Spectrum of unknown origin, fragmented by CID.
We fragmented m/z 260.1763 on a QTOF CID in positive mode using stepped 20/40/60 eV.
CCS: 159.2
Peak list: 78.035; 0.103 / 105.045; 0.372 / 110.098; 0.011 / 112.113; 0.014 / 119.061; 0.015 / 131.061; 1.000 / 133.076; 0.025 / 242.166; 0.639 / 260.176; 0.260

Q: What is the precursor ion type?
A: [M+H]+
Q: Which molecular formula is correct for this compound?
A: C15H21N3O
Q: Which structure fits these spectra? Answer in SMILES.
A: CC(C)(O)C1CCCN1Cc1cn2ccccc2n1
